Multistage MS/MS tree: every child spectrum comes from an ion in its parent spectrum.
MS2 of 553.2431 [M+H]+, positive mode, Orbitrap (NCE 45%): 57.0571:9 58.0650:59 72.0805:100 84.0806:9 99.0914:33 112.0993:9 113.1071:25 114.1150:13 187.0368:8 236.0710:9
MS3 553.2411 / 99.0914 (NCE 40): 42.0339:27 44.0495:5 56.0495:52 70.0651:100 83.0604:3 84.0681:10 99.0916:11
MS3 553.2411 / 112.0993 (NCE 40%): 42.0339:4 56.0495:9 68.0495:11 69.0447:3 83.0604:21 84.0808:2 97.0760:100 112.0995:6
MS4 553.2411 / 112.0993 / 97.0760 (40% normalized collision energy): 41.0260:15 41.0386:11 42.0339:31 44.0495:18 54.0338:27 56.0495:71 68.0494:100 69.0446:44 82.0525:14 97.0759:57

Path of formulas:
C30H32F3N4O3+, minus C25H21F3N2O3 gives C5H11N2+
C30H32F3N4O3+, minus C24H20F3N2O3 gives C6H12N2+, minus CH3 gives C5H9N2+
FORMULA: C30H31F3N4O3
SMILES: CCN1CCN(Cc2ccc(C(=O)Nc3ccc(C)c(Oc4ccc5c(c4)CC(=O)N5)c3)cc2C(F)(F)F)CC1
NAME: DDR1-IN-1
